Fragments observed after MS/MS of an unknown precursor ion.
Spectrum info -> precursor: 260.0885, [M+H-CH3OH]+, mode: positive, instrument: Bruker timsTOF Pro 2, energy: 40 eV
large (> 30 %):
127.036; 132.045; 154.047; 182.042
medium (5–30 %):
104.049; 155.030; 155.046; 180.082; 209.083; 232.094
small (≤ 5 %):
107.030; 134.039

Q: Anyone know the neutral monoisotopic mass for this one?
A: 291.1071
Q: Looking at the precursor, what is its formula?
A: C15H12F2NO+
Q: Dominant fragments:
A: 232.094 C14H12F2N+; 209.083 C14H11NO+; 182.042 C9H6F2NO+; 180.082 C10H11FNO+; 154.047 C8H6F2N+; 132.045 C8H6NO+; 127.036 C7H5F2+; 104.049 C7H6N+
Q: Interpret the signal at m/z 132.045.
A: C8H6NO+
Q: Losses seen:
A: CO (carbon monoxide) to 232.094; C6H6 (benzene) to 182.042
Q: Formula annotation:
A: C16H15F2NO2
Q: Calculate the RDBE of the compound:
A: 9
Q: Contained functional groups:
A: amide; methoxy; benzene ring
Q: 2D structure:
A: COC(C(=O)Nc1cccc(C(F)F)c1)c1ccccc1
Q: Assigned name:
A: N-[3-(difluoromethyl)phenyl]-2-methoxy-2-phenylacetamide
